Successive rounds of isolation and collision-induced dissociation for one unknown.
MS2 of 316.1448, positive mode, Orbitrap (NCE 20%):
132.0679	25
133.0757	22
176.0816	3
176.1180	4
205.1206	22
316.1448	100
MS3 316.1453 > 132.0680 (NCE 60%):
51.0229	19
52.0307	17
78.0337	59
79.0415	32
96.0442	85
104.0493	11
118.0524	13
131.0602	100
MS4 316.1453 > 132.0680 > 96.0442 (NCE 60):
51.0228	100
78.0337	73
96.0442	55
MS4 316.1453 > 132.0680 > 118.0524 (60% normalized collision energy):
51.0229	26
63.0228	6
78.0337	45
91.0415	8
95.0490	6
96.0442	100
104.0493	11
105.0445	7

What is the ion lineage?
C17H19FN3O2+ -(C9H11FNO2)-> C8H8N2+ -(CH2)-> C7H6N2+
{"adduct": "[M+H]+", "formula": "C17H18FN3O2", "smiles": "CC(Oc1ccccc1F)C(=O)NC1CN(c2ccccn2)C1"}
